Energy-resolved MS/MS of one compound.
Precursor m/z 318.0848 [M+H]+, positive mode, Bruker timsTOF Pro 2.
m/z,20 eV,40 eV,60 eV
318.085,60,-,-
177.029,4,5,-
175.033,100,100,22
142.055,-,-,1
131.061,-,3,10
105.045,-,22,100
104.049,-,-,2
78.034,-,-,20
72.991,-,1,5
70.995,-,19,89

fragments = 175.033 C9H7N2S+, 78.034 C5H4N+
formula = C14H15N5S2
smiles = CC(C)c1nnc(NCc2csc(-c3ccccn3)n2)s1
